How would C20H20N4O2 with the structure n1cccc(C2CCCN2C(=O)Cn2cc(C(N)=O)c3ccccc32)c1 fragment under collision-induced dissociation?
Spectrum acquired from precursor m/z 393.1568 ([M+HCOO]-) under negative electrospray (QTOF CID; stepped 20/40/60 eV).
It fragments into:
strong (>30%): 347.1517 [C20H19N4O2-]
medium (5-30%): 116.0492 [C8H6N-] 130.0663 [C9H8N-] 171.0561 [C10H7N2O-] 173.0722 [C10H9N2O-] 199.0527 [C11H7N2O2-]
